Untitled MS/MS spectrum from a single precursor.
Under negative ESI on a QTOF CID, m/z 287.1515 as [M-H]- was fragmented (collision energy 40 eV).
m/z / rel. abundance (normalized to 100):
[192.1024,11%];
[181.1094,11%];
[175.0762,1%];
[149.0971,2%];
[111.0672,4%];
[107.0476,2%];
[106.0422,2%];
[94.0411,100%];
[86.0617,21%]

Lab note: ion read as [M-H]-, so M = 287.1515 + 1.0073 = 288.1588 Da.
Candidates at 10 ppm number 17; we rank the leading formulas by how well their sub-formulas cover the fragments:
C15H20N4O2 +0.5 ppm, 100%
C8H20N10S -1.9 ppm, 100%
C10H21ClN8 +3.5 ppm, 100%
C8H17FN10O +5.9 ppm, 100%
C11H16N10 +9.8 ppm, 99%
Coverage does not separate C15H20N4O2 from C8H20N10S; the formula is C15H20N4O2 (+0.5 ppm, RDBE 8).
Formulas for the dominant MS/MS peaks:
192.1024 C11H14NO2-, loss of C4H5N3
181.1094 C8H13N4O-, loss of C7H6O
111.0672 C4H7N4-, loss of C11H12O2
94.0411 C4H4N3-, loss of C11H15NO2
86.0617 C4H8NO-, loss of C11H11N3O
Answer: 3-(4-hydroxyphenyl)-2,2-dimethyl-N-[1-(1H-1,2,4-triazol-3-yl)ethyl]propanamide; C15H20N4O2; CC(NC(=O)C(C)(C)Cc1ccc(O)cc1)c1nc[nH]n1
